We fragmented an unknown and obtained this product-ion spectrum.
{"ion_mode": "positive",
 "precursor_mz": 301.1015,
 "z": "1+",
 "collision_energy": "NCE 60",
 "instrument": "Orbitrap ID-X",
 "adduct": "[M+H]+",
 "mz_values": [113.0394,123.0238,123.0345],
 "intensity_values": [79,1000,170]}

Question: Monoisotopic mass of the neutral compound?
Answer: 300.0944
Question: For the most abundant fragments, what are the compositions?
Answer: 123.0238 C7H4FO+
Question: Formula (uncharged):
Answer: C13H17FN2O3S
Question: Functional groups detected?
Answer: amide; sulfonamide; benzene ring; aryl fluoride
Question: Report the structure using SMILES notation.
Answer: CS(=O)(=O)N1CCCN(C(=O)c2ccc(F)cc2)CC1
